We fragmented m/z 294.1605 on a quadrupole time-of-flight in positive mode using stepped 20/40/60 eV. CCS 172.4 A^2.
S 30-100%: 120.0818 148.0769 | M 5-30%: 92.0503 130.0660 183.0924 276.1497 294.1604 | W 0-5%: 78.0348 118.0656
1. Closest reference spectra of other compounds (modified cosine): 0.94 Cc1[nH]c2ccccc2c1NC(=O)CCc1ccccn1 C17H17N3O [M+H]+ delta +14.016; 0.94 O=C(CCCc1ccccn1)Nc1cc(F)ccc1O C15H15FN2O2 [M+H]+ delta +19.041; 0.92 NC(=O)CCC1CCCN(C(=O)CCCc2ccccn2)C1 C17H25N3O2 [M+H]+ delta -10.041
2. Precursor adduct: [M+H]+
3. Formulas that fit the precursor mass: C10H21ClFN7 (+0.4 ppm), C18H19N3O (+1.4 ppm), C10H20F5N3O (+1.9 ppm), C13H25FNO3P (-8.1 ppm); 16 CHNOPSFCl formulas within 10 ppm
4. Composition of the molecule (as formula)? C18H19N3O
5. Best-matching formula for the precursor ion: C18H20N3O+
6. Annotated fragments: 148.0769 C9H10NO+, 120.0818 C8H10N+, 92.0503 C6H6N+
7. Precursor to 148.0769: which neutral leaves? C9H10N2
8. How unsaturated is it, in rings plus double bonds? 11
9. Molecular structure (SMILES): Cc1[nH]c2ccccc2c1NC(=O)CCCc1ccccn1
